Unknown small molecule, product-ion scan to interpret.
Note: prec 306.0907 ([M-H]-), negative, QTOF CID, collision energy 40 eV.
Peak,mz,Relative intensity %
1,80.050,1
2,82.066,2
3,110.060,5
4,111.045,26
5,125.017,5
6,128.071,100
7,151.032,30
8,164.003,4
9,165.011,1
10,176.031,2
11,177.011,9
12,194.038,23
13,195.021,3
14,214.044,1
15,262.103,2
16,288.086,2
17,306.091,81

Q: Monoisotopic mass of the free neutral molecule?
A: 307.0975
Q: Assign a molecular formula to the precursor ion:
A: C16H17ClNO3-
Q: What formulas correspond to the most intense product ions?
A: 194.038 C10H9ClNO-; 177.011 C10H6ClO-; 151.032 C9H8Cl-; 128.071 C6H10NO2-; 111.045 C6H7O2-
Q: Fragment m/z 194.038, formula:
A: C10H9ClNO-
Q: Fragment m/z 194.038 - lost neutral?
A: C6H8O2
Q: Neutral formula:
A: C16H18ClNO3
Q: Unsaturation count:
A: 8
Q: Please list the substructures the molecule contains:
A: carboxylic acid, amide, benzene ring, aryl chloride
Q: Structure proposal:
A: O=C(O)C1CCC(NC(=O)C2CC2c2ccc(Cl)cc2)C1
Q: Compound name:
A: 3-[2-(4-chlorophenyl)cyclopropaneamido]cyclopentane-1-carboxylic acid
